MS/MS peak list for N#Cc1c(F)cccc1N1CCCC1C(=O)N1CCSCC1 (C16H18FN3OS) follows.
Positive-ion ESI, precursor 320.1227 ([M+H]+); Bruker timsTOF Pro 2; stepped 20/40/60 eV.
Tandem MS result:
127.029, 3% | 147.036, 21% | 155.036, 2% | 162.071, 3% | 172.056, 27% | 189.083, 100% | 320.123, 6%
Ion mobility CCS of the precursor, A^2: 170.5
